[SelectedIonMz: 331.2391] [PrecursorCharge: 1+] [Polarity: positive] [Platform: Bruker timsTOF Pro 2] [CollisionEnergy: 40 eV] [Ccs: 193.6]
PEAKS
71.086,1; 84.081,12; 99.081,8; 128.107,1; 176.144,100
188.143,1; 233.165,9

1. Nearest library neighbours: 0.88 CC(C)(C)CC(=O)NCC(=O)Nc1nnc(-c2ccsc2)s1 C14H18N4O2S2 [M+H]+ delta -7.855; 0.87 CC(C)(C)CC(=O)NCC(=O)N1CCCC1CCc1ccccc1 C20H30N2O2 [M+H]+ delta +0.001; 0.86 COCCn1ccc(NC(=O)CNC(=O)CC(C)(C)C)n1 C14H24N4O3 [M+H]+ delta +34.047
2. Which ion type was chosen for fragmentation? [M+H]+
3. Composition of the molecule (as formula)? C20H30N2O2
4. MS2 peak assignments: 233.165 C14H21N2O+, 176.144 C12H18N+, 84.081 C5H10N+
5. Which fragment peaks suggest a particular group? 84.081 = tetrahydropyridinium (piperidine type)
6. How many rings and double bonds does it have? 7
7. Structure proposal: Cc1ccccc1C1CCN(C(=O)CNC(=O)CC(C)(C)C)CC1
